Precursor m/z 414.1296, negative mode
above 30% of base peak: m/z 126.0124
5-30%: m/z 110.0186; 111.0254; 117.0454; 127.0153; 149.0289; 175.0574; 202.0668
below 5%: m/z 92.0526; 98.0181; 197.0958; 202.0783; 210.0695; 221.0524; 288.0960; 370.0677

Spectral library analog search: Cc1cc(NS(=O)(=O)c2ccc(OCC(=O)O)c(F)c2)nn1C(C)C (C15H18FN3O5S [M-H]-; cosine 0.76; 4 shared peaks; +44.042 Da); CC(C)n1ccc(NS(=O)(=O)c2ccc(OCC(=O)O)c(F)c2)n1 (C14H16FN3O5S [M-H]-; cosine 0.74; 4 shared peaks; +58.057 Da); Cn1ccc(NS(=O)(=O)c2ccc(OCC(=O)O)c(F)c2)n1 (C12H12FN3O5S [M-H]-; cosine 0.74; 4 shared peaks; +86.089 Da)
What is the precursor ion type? [M-H]-
Formulas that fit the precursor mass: C21H22FN3O3S (+0.7 ppm), C29H18FNO (-0.9 ppm), C15H25Cl2F2N5O2 (+3.7 ppm), C21H25N3O2S2 (-4.7 ppm), C18H23ClF5NO2 (+7.5 ppm); 166 CHNOPSFCl formulas within 10 ppm
From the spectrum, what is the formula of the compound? C21H22FN3O3S
Precursor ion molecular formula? C21H21FN3O3S-
Assigned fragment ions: 111.0254 C6H4FO-
Which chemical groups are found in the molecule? sulfonamide; benzene ring; pyrazole; aryl fluoride
Structural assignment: CC(C)Oc1ccc(F)cc1S(=O)(=O)Nc1cc(C2CC2)nn1-c1ccccc1
Instrument: Bruker timsTOF Pro 2
Collision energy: 60 eV
CCS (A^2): 194.0
